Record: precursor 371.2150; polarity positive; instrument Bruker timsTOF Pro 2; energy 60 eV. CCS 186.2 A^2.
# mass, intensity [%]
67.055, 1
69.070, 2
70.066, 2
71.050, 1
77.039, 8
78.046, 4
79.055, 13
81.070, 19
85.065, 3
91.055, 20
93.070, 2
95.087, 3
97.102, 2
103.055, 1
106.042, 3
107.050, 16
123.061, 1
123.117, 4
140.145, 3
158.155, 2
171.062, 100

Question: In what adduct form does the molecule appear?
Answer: [M+H]+
Question: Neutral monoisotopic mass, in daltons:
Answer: 370.2068
Question: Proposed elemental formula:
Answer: C19H28F2N2O3
Question: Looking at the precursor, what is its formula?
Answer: C19H29F2N2O3+
Question: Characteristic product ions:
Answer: 77.039 = phenyl
Question: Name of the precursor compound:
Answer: 3-{[(2S,3R)-2-tert-butyloxolan-3-yl]methyl}-1-{[3-(2,2-difluoroethoxy)phenyl]methyl}urea
Question: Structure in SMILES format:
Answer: CC(C)(C)C1OCCC1CNC(=O)NCc1cccc(OCC(F)F)c1
